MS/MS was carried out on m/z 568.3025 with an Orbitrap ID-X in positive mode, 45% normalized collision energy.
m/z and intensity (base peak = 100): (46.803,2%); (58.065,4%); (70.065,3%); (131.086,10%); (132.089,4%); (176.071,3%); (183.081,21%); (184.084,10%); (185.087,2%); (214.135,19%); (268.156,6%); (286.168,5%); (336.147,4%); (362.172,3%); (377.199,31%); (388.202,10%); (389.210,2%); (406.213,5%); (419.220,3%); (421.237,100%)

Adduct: [M+H]+
Formula: C32H37N7O3
Smiles: COc1ccc(N(C(=O)Nc2c(C)cccc2C)c2cc(Nc3ccc(N4CCN(C)CC4)cc3)ncn2)c(OC)c1
Name: HG-9-91-01
